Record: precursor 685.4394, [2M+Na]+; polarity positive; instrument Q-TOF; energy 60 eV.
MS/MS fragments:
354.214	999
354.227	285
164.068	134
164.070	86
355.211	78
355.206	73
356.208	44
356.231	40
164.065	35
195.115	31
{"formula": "C19H29N3O2", "fragments": "164.070 C9H10NO2+; 164.068 C7H11NNaO2+", "smiles": "CN(CC(O)CN1CCCC1=O)C1CCCN(c2ccccc2)C1"}
